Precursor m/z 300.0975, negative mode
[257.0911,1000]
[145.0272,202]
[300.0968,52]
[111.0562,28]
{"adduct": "[M-H]-", "formula": "C13H14F3N3O2", "precursor_ion": "C13H13F3N3O2-", "rdbe": "7", "groups": "amide; urea; benzene ring; pyrrolidine; trifluoromethyl", "smiles": "NC(=O)N1CCC(NC(=O)c2cccc(C(F)(F)F)c2)C1", "instrument": "Bruker timsTOF Pro 2", "collision_energy": "stepped 20/40/60 eV", "ccs": "168.3"}
